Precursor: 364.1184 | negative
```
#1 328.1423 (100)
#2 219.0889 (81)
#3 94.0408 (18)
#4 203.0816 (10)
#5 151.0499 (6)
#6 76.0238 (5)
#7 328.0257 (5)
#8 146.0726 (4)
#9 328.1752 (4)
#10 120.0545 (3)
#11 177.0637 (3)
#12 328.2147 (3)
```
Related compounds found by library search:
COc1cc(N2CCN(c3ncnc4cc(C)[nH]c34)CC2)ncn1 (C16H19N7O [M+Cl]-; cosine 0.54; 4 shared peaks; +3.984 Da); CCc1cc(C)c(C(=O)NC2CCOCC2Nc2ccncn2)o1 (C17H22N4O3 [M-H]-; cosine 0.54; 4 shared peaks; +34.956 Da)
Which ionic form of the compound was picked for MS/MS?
[M+Cl]-
So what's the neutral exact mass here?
329.1488
Deduce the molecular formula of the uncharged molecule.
C16H19N5O3
Which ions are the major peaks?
328.1423 C16H18N5O3-; 219.0889 C10H11N4O2-; 203.0816 C11H11N2O2-; 151.0499 C7H7N2O2-; 94.0408 C4H4N3-
What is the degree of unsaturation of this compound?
10
Groups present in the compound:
amide, methoxy, pyridine, pyrimidine
Structure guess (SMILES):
COc1ccc(C(=O)NC2CCOCC2Nc2ccncn2)cn1
Chemical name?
6-methoxy-N-[(3S,4S)-3-[(pyrimidin-4-yl)amino]oxan-4-yl]pyridine-3-carboxamide
Instrument:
Bruker timsTOF Pro 2
Collision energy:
40 eV
CCS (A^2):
257.1
